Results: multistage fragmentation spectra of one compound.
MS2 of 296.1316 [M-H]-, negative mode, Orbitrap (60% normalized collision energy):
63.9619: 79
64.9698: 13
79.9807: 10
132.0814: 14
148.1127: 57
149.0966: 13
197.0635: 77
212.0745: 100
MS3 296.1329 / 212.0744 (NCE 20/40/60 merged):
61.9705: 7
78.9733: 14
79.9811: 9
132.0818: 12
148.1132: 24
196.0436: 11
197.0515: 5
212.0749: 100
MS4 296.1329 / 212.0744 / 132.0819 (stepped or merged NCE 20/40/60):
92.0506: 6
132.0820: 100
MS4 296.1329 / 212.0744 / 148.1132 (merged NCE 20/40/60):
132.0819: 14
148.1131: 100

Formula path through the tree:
C15H22NO3S-, minus C5H8O gives C10H14NO2S-
Formula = C15H23NO3S
Smiles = CC(C)(C)c1ccc(S(=O)(=O)NCC2(O)CCC2)cc1
